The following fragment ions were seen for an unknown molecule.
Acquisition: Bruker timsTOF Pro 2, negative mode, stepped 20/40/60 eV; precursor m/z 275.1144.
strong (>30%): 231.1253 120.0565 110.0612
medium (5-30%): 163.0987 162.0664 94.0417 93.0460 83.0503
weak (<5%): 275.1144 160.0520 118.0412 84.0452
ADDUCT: [M-H]-
NEUTRAL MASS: 276.1222
PRECURSOR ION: C13H15N4O3-
FRAGMENTS: 231.1253 C12H15N4O-, 120.0565 C6H6N3-, 110.0612 C6H8NO-
NEUTRAL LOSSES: CO2 (carbon dioxide) to 231.1253
FORMULA: C13H16N4O3
RDBE: 8
GROUPS: carboxylic acid, amide, aniline nitrogen, piperazine
SMILES: C1CN(c2cccnn2)CCN1C(=O)C1(C(=O)O)CC1
